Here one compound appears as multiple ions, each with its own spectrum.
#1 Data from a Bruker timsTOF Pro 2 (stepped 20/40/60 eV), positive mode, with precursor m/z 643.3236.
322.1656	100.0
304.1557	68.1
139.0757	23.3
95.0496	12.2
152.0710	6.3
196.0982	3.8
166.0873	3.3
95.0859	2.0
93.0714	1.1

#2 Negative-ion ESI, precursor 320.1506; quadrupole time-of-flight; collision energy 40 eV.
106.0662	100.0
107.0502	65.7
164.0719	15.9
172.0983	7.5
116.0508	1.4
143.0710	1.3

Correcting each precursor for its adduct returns 321.1582 from 643.3236 as [2M+H]+; 321.1579 from 320.1506 as [M-H]-.
Based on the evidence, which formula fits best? C17H23NO5. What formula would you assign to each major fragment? from the [M-H]- precursor, 172.0983 C8H14NO3-, 164.0719 C9H10NO2-, 107.0502 C7H7O-, 106.0662 C7H8N-. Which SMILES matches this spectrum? Cc1ccccc1OCC(=O)NCC(C(=O)O)C1CCOCC1. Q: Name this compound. 3-[2-(2-methylphenoxy)acetamido]-2-(oxan-4-yl)propanoic acid.
